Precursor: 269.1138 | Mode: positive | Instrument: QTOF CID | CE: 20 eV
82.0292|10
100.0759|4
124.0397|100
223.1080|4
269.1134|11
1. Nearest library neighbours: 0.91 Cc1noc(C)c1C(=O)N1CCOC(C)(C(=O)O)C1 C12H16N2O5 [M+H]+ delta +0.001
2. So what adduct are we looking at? [M+H]+
3. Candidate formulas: C12H22ClFOS (+0.5 ppm), C11H22FO2PS (+1.1 ppm), C12H16N2O5 (+2.2 ppm), C11H19F2O3P (+9.5 ppm), C12H17ClN4O (-9.6 ppm); 23 CHNOPSFCl formulas within 10 ppm
4. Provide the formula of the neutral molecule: C12H16N2O5
5. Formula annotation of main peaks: 223.1080 C11H15N2O3+; 124.0397 C6H6NO2+; 100.0759 C5H10NO+; 82.0292 C4H4NO+
6. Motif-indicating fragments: 100.0759 = methylene-morpholinium
7. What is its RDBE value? 6
8. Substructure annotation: carboxylic acid; amide; morpholine
9. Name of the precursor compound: rac-(2R,6R)-4-(3,5-dimethyl-1,2-oxazole-4-carbonyl)-6-methylmorpholine-2-carboxylic acid
10. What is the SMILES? Cc1noc(C)c1C(=O)N1CC(C)OC(C(=O)O)C1
